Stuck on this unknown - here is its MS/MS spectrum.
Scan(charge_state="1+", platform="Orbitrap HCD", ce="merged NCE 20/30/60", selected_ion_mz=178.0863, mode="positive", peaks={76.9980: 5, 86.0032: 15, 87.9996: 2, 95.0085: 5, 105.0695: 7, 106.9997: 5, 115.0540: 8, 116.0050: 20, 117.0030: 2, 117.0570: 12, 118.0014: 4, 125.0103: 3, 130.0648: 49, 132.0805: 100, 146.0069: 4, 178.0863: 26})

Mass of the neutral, [M+H]+ basis: 178.0863 - 1.0073 = 177.0790 Da
Formula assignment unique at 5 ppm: C10H11NO2 (err +0.3 ppm, RDBE 6).
Proposed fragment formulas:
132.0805 C9H10N+, loss of formic acid (or H2O + CO) (CH2O2)
130.0648 C9H8N+, loss of CH4O2
117.0570 C8H7N+, loss of C2H5O2
115.0540 C9H7+, loss of CH5NO2
105.0695 C8H9+, loss of C2H3NO2
Each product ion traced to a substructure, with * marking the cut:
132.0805 *C1Cc2ccccc2CN1
130.0648 *C1Cc2ccccc2CN1
117.0570 *Cc1ccccc1CN*
105.0695 *Cc1ccccc1C*
Pretty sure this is OC(=O)C1Cc2ccccc2CN1 - formula checks out as C10H11NO2.
Into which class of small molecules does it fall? Organoheterocyclic compounds > Tetrahydroisoquinolines
